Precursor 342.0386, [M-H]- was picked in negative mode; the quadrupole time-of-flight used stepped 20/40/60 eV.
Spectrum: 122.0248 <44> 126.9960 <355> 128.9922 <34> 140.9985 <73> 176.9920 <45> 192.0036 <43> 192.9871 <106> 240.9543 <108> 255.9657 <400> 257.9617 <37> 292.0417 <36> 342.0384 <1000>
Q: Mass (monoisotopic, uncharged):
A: 343.0457
Q: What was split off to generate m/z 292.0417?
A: CF2
Q: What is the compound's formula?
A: C12H16ClF2NO4S
Q: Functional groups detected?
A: alcohol; sulfonamide; benzene ring; aryl chloride
Q: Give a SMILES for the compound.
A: CCCC(O)CNS(=O)(=O)c1ccc(OC(F)F)c(Cl)c1
